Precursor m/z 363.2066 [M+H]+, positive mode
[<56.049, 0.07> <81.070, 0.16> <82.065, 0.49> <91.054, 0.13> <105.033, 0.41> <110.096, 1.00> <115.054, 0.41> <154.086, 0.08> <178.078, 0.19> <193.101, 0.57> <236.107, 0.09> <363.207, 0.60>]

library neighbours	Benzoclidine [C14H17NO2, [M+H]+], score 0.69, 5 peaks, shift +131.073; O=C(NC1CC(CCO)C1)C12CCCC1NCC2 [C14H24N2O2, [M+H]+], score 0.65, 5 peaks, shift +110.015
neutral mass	362.1994
candidate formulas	C23H26N2O2 (-0.3 ppm), C10H25F3N8O3 (-2.3 ppm), C18H26F4N2O (+3.3 ppm); 21 CHNOPSFCl formulas within 5 ppm
formula	C23H26N2O2
diagnostic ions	91.054 = benzyl/tropylium
class	1-phenyltetrahydroisoquinolines
smiles	O=C(OC1CN2CCC1CC2)N1CCc2ccccc2C1c1ccccc1
name	Solifenacin
instrument	Orbitrap ID-X
collision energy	NCE 20/45/60 merged
